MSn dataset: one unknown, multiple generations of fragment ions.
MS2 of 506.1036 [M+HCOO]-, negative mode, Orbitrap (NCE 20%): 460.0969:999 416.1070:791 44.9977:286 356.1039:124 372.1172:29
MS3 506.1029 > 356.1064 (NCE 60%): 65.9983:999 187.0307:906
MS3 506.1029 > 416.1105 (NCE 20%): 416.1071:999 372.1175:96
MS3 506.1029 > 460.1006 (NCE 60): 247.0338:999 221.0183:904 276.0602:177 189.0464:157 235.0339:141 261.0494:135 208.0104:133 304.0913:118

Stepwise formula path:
C22H21FN3O8S- -(CH2O2)-> C21H19FN3O6S-
{"formula": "C21H20FN3O6S", "class": "Organoheterocyclic compounds > Quinolines and derivatives > Quinoline carboxylic acids", "name": "Prulifloxacin", "smiles": "Cc1oc(=O)oc1CN1CCN(c2cc3c(cc2F)c(=O)c(C(=O)O)c2n3C(C)S2)CC1"}
